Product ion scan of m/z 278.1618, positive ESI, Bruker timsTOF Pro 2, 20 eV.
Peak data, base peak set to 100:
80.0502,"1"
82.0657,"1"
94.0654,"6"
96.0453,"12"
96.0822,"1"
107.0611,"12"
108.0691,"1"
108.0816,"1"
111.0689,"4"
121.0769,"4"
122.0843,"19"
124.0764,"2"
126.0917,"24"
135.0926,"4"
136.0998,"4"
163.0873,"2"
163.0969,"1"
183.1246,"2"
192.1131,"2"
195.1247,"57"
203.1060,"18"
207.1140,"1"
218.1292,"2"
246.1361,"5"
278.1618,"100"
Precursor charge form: [M+H]+. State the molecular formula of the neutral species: C13H19N5O2. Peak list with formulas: 195.1247 C9H15N4O+, 122.0843 C7H10N2+, 107.0611 C6H7N2+, 96.0453 C5H6NO+, 94.0654 C6H8N+. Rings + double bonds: 7. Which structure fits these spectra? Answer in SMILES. COC1CN(Cc2cc(C)no2)CC1c1cn(C)nn1.
